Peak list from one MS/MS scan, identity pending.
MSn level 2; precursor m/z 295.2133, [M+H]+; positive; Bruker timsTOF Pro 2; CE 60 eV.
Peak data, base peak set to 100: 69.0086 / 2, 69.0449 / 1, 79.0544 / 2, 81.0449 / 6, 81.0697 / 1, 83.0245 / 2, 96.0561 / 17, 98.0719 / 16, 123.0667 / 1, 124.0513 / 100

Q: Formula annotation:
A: C15H26N4O2
Q: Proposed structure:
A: CC(CC)n1nc(NC(=O)NC2(C)CCOCC2)cc1C
